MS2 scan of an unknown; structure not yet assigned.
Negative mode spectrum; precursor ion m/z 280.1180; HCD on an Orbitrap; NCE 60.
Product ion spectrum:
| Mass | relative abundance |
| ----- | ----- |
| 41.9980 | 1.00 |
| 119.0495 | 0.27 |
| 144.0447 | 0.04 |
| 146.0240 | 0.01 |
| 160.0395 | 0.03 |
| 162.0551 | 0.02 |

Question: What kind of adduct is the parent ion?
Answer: [M-H]-
Question: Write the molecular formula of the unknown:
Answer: C14H19NO5
Question: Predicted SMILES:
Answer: CC(C)(C)OC(=O)NC(CC(=O)O)c1cccc(O)c1
